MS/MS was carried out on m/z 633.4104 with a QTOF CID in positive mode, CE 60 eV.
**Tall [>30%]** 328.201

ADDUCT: [2M+Na]+
FORMULA: C17H27N3O2
